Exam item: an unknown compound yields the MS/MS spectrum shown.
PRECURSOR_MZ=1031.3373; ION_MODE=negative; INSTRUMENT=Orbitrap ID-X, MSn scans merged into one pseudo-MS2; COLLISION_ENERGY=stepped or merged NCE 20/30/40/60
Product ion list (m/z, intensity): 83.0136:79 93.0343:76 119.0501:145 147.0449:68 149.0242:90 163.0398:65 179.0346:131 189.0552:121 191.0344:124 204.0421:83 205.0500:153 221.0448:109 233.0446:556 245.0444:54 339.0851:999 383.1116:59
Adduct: [M-H]-. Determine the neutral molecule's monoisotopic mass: 1032.3475. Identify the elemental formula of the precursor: C49H59O24-. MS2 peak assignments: 205.0500 C11H9O4-; 204.0421 C11H8O4-; 189.0552 C11H9O3-; 179.0346 C9H7O4-; 147.0449 C9H7O2-; 119.0501 C8H7O-; 93.0343 C6H5O-; 83.0136 C4H3O2-. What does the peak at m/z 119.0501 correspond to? C8H7O-. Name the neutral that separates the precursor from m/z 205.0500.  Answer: C38H50O20. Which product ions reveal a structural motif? 163.0398 = coumarate. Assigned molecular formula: C49H60O24. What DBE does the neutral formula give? 20. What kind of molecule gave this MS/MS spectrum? Organic oxygen compounds > Organooxygen compounds > Carbohydrates and carbohydrate conjugates. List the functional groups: ester; ketone; phenol; alcohol; benzene ring. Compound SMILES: CC(=O)OC1C(C)OC(OC2C(C)OC(OC3C(C)OC(c4c(O)cc(OC5OC(CO)C(O)C5O)c(C(=O)CCc5ccc(O)cc5)c4O)C(O)C3O)C(O)C2OC(=O)C=Cc2ccc(O)cc2)C(O)C1O.
